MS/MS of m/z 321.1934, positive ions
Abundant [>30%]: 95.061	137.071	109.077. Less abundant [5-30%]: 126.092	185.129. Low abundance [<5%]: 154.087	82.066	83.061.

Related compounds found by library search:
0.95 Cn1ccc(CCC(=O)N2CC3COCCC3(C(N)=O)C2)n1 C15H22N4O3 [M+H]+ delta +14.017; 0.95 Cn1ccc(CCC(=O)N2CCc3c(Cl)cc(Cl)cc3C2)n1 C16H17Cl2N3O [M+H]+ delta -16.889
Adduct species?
[M+H]+
Determine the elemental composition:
C16H24N4O3
What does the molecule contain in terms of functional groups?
amide, pyrrolidine, pyrazole
Structure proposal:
CNC(=O)C12CCOCC1CN(C(=O)CCc1ccn(C)n1)C2
Instrument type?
Bruker timsTOF Pro 2
Which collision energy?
40 eV
